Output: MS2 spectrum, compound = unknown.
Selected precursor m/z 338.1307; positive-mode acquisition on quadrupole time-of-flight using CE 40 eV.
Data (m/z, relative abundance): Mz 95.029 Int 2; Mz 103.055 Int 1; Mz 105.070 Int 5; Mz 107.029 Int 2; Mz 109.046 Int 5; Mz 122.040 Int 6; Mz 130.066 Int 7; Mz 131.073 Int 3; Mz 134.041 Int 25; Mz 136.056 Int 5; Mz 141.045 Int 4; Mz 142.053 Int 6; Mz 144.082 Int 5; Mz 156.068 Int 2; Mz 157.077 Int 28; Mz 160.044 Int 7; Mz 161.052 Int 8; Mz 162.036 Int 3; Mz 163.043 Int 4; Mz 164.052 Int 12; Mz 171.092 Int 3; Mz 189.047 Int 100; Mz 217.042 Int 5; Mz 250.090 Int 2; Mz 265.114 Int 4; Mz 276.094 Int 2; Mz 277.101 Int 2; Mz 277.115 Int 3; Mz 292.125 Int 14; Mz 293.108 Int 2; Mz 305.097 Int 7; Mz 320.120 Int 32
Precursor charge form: [M+H]+. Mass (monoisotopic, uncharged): 337.1227. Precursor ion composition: C19H17FN3O2+. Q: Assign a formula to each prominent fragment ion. 320.120 C19H15FN3O+, 292.125 C18H15FN3+, 189.047 C10H6FN2O+, 161.052 C9H6FN2+, 160.044 C9H5FN2+. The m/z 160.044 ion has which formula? C9H5FN2+. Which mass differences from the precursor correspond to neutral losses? H2O (water) to 320.120. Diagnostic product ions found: 109.046 = fluorobenzyl. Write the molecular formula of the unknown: C19H16FN3O2. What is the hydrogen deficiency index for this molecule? 13. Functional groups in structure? amide, benzene ring, aryl fluoride. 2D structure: Cc1cccc(C)c1NC(=O)c1nn(-c2ccc(F)cc2)ccc1=O.
